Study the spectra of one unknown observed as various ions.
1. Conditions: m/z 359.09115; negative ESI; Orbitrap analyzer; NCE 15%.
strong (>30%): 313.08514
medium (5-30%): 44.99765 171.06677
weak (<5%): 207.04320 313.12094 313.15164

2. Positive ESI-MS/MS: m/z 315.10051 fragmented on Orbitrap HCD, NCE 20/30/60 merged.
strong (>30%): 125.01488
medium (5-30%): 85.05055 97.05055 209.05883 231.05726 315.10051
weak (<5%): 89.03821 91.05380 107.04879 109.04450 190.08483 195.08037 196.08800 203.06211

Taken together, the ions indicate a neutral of 314.0929 from 359.09115 as [M+HCOO]-; 314.0932 from 315.10051 as [M+H]+.
{"formula": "C16H15ClN4O", "fragments": "from the [M+H]+ precursor, 231.05726 C14H12ClO+, 125.01488 C7H6Cl+, 107.04879 C7H7O+, 97.05055 C3H5N4+, 85.05055 C2H5N4+", "smiles": "Clc1cccc(COc2ccccc2CNc2ncn[nH]2)c1"}
